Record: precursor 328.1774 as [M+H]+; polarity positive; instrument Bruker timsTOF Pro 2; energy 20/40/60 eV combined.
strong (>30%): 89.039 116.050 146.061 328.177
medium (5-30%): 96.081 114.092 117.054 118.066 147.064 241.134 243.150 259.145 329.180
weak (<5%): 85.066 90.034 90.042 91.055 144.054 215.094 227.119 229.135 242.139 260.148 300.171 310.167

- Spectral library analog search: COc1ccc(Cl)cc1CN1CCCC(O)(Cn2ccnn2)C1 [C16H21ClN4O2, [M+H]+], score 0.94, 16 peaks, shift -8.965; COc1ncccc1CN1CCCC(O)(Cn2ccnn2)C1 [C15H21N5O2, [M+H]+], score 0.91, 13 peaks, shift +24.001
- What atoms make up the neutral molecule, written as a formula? C17H21N5O2
- Assign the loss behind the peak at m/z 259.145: C2H3N3
- Sum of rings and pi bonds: 10
- Report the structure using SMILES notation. COc1ccc(C#N)cc1CN1CCCC(O)(Cn2ccnn2)C1
